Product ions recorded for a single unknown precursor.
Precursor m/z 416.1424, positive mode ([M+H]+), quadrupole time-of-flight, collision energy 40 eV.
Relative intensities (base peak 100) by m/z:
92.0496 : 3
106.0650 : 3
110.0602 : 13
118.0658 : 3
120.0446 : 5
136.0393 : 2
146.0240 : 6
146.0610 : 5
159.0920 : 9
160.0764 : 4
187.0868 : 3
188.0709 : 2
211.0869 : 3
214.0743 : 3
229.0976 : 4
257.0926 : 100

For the [M+H]+ case the neutral comes to 416.1424 - 1.0073 = 415.1351 Da.
At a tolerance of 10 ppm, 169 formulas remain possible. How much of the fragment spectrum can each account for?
C16H17N9O5 -0.3 ppm, 100%
C24H21N3O2S -0.8 ppm, 100%
C21H19F2N3O4 +1.8 ppm, 100%
No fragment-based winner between C21H19F2N3O4 and C16H17N9O5; C21H19F2N3O4 is assigned (+1.8 ppm, RDBE 13).
Top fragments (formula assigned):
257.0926 C14H13N2O3+, loss of C7H7F2NO
229.0976 C13H13N2O2+, loss of C8H7F2NO2
187.0868 C11H11N2O+, loss of C10H9F2NO3
146.0240 C8H4NO2+, loss of C13H16F2N2O2
120.0446 C7H6NO+, loss of C14H14F2N2O3
110.0602 C6H8NO+, loss of C15H12F2N2O3
Substructures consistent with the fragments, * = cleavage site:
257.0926 *C(=O)c1cccc(NC(=O)Cc2c(C)noc2C)c1
229.0976 *c1cccc(NC(=O)Cc2c(C)noc2C)c1
146.0240 *C(=O)Nc1cccc(C(*)=O)c1
110.0602 *Cc1c(C)noc1C
Record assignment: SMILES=Cc1noc(C)c1CC(=O)Nc1cccc(C(=O)Nc2cccc(OC(F)F)c2)c1; formula=C21H19F2N3O4
